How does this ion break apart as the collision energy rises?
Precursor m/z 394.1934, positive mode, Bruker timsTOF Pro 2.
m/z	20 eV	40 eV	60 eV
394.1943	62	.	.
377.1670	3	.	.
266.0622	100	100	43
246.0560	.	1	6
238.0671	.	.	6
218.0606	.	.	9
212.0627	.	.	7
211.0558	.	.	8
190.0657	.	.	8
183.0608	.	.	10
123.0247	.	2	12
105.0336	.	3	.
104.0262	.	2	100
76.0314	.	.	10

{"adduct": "[M+H]+", "formula": "C23H24FN3O2", "smiles": "CC(N)C1CCCN(C(=O)c2ccccc2-c2ncc(-c3ccccc3F)o2)C1", "name": "1-(1-{2-[5-(2-fluorophenyl)-1,3-oxazol-2-yl]benzoyl}piperidin-3-yl)ethan-1-amine"}
